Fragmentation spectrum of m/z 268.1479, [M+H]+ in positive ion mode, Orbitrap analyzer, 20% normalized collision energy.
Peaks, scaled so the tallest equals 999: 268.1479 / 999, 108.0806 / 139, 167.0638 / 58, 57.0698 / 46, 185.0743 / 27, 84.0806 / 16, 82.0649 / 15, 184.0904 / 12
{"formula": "C13H21N3OS", "smiles": "c1nc(NC(=O)C(C)(C)C)sc1C1CCNCC1"}
